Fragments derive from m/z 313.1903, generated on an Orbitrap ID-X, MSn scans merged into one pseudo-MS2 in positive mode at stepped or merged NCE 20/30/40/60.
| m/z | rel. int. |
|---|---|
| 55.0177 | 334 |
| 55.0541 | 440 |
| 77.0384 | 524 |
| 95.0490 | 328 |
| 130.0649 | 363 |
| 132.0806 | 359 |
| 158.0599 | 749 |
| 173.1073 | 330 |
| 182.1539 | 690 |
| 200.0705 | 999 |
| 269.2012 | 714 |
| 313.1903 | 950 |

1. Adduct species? [M+H]+
2. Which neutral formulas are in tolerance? C11H28N4O4S (-0.3 ppm), C19H24N2O2 (-2.4 ppm), C10H26FN6O2P (-2.8 ppm), C13H29ClN2O4 (+4.6 ppm), C12H24N8S (-4.6 ppm); 12 CHNOPSFCl formulas within 5 ppm
3. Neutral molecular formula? C19H24N2O2
4. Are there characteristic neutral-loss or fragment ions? 77.0384 = phenyl
5. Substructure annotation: amide; benzene ring
6. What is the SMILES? C1CCCCC1CNC(=O)CCc1conc1-c1ccccc1
7. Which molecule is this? N-(CYCLOHEXYLMETHYL)-3-(3-PHENYL-1,2-OXAZOL-4-YL)PROPANAMIDE
